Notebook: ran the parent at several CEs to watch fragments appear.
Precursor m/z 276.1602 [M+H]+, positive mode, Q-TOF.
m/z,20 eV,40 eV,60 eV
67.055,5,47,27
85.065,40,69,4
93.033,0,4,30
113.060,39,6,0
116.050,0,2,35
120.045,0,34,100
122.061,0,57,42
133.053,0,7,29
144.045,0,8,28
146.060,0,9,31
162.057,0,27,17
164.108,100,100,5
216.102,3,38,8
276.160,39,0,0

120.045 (C7H6NO+) becomes the base peak at high energy, while 164.108 (C10H14NO+) holds that role at low energy.
{"fragments": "216.102 C13H14NO2+, 164.108 C10H14NO+, 162.057 C9H8NO2+, 146.060 C9H8NO+, 144.045 C9H6NO+, 133.053 C8H7NO+, 122.061 C7H8NO+, 120.045 C7H6NO+", "formula": "C16H21NO3", "name": "2-ethyl-4-(oxane-3-carbonyl)-3,4-dihydro-2H-1,4-benzoxazine", "smiles": "CCC1CN(C(=O)C2CCCOC2)c2ccccc2O1"}
